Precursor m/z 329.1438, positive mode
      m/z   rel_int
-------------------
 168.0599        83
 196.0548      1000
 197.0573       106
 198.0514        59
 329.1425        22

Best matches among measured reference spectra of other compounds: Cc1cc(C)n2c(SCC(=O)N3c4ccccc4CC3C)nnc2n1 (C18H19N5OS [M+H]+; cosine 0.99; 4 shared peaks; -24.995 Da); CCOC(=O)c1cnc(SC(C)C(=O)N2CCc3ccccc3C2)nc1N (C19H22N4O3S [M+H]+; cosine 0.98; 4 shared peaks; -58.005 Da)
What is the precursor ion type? [M+H]+
Neutral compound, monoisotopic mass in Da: 328.1358
Possible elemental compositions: C12H24O10 (-1.3 ppm), C9H22ClFN8S (+1.4 ppm), C17H20N4OS (+2.3 ppm), C9H18F6N4O2 (+9.5 ppm); 49 CHNOPSFCl formulas within 10 ppm
Composition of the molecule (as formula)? C17H20N4OS
Precursor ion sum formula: C17H21N4OS+
Functional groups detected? amide; thioether; benzene ring; pyrimidine
What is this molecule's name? 2-[(4-amino-6-methylpyrimidin-2-yl)sulfanyl]-1-(1,2,3,4-tetrahydroisoquinolin-2-yl)propan-1-one
Translate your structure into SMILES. CC(Sc1nc(C)cc(N)n1)C(=O)N1CCc2ccccc2C1
Which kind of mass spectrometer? Bruker timsTOF Pro 2
Collision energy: 20 eV
Collision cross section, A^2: 180.4
